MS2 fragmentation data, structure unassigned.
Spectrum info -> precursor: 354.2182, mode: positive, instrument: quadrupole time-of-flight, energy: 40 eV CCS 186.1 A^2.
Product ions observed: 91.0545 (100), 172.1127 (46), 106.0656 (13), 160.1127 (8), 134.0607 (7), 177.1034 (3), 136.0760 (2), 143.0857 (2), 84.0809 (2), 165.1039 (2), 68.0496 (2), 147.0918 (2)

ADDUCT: [M+H]+
FORMULA: C21H27N3O2
SMILES: Cc1ccc(C(=O)N(C)CC2(O)CCN(Cc3ccccc3)C2)nc1C
